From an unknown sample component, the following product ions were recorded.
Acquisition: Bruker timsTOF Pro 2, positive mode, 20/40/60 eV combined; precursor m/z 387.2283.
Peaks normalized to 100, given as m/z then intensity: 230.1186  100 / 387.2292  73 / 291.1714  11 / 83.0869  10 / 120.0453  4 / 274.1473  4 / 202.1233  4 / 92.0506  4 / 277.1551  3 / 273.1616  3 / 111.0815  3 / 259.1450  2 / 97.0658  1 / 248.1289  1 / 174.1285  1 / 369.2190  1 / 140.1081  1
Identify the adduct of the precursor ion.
[M+H]+
Major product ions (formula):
291.1714 C16H23N2O3+, 230.1186 C14H16NO2+, 83.0869 C6H11+
Which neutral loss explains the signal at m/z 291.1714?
C6H8O
Chemical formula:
C22H30N2O4
Calculate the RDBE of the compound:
9
Detected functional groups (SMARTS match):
amide, benzene ring, morpholine
Structure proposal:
O=C(Nc1cccc(C(=O)N2CCOC3(CCOCC3)C2)c1)C1CCCCC1
